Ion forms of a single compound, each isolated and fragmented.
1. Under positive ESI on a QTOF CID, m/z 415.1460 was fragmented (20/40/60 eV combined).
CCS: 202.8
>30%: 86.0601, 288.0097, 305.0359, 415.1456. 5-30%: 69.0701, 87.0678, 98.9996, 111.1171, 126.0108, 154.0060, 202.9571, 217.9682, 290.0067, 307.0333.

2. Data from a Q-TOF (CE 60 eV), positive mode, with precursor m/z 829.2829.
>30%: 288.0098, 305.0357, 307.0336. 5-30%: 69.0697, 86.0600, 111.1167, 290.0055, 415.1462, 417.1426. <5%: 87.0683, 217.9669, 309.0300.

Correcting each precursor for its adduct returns 414.1387 from 415.1460 as [M+H]+; 414.1378 from 829.2829 as [2M+H]+.
Which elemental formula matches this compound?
C19H27ClN2O4S
Peak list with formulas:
from the [2M+H]+ precursor, 305.0357 C11H14ClN2O4S+, 288.0098 C11H11ClNO4S+, 111.1167 C8H15+, 86.0600 C4H8NO+, 69.0697 C5H9+
Structure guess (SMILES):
O=C(NC1CCCCCCC1)c1cc(S(=O)(=O)N2CCOCC2)ccc1Cl
What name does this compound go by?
2-chloro-N-cyclooctyl-5-(morpholine-4-sulfonyl)benzamide
